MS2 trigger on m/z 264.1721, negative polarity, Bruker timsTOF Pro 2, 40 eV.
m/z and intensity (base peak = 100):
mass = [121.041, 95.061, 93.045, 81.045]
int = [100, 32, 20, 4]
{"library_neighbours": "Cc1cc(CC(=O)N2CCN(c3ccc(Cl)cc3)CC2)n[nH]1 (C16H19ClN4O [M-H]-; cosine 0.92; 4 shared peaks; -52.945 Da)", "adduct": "[M-H]-", "formula": "C14H23N3O2", "precursor_ion": "C14H22N3O2-", "rdbe": "5", "groups": "amide, alcohol, pyrrolidine, pyrazole", "smiles": "Cc1cc(CC(=O)N2CCC(CO)(C(C)C)C2)n[nH]1"}
